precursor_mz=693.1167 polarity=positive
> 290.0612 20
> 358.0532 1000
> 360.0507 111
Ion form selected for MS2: [2M+Na]+. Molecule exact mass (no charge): 335.0639. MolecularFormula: C13H15F2NO5S. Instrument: Bruker timsTOF Pro 2. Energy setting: stepped 20/40/60 eV. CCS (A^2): 247.5.
